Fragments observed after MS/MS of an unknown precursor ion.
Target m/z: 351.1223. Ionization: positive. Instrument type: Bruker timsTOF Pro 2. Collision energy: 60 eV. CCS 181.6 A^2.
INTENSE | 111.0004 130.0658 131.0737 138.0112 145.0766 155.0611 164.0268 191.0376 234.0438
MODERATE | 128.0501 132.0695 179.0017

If [M+H]+ is correct, the neutral compound is 351.1223 - 1.0073 = 350.1150 Da.
Accurate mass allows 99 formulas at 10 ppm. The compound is C16H19ClN4O3 (+1.3 ppm, 9 rings plus double bonds).
My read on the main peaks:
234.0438 C11H9ClN3O+, loss of C5H11NO2
191.0376 C10H8ClN2+, loss of C6H12N2O3
155.0611 C10H7N2+, loss of C6H13ClN2O3
111.0004 C6H4Cl+, loss of C10H16N4O3
These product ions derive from Cc1cn(-c2ccccc2Cl)nc1NC(=O)NC1(CO)CCOC1, molecular formula C16H19ClN4O3.
Why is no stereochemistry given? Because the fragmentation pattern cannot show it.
